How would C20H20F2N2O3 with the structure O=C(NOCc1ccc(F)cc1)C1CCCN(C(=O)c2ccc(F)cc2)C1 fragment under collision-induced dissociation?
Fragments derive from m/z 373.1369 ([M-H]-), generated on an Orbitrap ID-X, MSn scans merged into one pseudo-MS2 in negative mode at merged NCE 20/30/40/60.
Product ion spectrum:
41.998	301
53.003	95
75.024	315
93.034	52
95.030	999
103.019	304
108.046	47
123.025	124
125.040	615
138.036	84
264.091	290
373.137	796
